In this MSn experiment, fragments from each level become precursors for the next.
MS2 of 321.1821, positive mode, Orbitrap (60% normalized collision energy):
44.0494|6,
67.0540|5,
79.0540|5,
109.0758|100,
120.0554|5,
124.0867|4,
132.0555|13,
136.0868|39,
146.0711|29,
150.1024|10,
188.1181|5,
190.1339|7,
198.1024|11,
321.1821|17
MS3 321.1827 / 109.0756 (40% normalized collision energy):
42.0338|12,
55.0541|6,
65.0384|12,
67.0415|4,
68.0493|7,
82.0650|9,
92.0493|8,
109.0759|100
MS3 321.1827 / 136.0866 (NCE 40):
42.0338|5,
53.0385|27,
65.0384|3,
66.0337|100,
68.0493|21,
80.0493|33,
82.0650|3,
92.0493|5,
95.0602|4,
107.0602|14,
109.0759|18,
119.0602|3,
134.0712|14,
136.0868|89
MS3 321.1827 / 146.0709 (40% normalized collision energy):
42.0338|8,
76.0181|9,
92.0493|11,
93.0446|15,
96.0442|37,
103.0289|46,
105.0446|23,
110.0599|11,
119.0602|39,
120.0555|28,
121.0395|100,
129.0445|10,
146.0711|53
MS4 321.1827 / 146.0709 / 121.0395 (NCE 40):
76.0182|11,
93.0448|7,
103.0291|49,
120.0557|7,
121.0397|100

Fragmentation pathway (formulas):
C18H21N6+, minus C12H12N4 gives C6H9N2+
C18H21N6+, minus C11H11N3 gives C7H10N3+
C18H21N6+, minus C10H13N3 gives C8H8N3+
ADDUCT: [M+H]+
FORMULA: C18H20N6
SMILES: Cc1ncnc(N2CC3CN(c4cccc(C#N)n4)CC3C2)c1C
